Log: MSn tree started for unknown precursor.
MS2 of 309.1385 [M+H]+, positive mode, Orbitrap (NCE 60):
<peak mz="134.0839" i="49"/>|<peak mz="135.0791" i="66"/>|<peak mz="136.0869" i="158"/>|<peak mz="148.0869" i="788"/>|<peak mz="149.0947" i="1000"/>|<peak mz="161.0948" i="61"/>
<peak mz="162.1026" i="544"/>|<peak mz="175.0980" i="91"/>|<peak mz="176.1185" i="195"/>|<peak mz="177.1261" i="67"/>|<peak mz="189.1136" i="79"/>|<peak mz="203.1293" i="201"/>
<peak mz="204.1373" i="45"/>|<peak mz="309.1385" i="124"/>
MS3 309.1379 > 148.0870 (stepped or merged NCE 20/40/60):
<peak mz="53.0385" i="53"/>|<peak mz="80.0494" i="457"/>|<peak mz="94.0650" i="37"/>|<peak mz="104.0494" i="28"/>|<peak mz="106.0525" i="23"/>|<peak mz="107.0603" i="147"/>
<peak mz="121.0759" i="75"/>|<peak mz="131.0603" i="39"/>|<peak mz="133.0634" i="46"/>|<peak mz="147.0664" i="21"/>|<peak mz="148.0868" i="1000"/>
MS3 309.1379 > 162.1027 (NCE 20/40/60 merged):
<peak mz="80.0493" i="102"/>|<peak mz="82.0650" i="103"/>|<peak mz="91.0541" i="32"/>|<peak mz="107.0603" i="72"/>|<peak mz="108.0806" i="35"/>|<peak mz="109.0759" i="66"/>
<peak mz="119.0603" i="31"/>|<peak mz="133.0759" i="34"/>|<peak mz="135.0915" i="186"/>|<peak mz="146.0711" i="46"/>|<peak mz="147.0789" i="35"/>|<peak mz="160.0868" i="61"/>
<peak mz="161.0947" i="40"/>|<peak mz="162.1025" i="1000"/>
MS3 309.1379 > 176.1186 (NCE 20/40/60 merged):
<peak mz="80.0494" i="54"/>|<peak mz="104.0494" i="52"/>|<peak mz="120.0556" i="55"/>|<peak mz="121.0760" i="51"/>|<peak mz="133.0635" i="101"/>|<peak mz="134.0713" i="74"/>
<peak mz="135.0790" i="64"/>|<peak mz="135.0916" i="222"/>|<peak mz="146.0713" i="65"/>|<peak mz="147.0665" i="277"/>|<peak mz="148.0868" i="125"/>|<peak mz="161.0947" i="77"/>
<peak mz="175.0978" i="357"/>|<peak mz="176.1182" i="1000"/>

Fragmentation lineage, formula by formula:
C14H21N4O2S+ -(C6H11NO2S)-> C8H10N3+
C14H21N4O2S+ -(C5H9NO2S)-> C9H12N3+
C14H21N4O2S+ -(C4H7NO2S)-> C10H14N3+
formula	C14H20N4O2S
smiles	O=S(=O)(C1CC1)N1CCN(c2ncnc3c2CCC3)CC1
name	1-{5H,6H,7H-cyclopenta[d]pyrimidin-4-yl}-4-(cyclopropanesulfonyl)piperazine
